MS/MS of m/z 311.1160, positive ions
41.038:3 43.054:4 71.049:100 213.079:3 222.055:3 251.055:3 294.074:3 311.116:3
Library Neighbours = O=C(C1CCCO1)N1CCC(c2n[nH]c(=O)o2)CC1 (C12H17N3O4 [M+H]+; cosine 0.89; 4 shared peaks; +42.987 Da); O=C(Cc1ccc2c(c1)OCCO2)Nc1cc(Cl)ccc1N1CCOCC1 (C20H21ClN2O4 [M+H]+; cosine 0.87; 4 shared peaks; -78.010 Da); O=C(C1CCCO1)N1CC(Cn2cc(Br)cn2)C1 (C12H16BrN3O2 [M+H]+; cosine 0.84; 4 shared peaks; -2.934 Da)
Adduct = [M+H]+
Neutral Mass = 310.1084
Candidate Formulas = C15H19ClN2O3 (+1.0 ppm), C14H11FN8 (-1.1 ppm), C16H14F4N2 (-1.9 ppm), C7H17F3N4O6 (-4.2 ppm); 23 CHNOPSFCl formulas within 5 ppm
Formula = C15H19ClN2O3
Smiles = O=C(Nc1ccc(Cl)cc1N1CCOCC1)C1CCCO1
Instrument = Orbitrap ID-X
Collision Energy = NCE 45%
